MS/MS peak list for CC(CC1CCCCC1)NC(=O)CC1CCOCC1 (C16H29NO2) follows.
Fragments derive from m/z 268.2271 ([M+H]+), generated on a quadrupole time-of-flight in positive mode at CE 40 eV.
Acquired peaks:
Intense (above 30% of base peak): 83.049 [C5H7O+]. Moderate (5-30%): 69.070 [C5H9+]	81.070 [C6H9+]	83.086 [C6H11+]	84.081 [C5H10N+]	109.065 [C7H9O+]	127.075 [C7H11O2+]. Faint (below 5%): 79.054 [C6H7+]	85.065 [C5H9O+]	125.133 [C9H17+]	126.092 [C7H12NO+]	142.159 [C9H20N+].
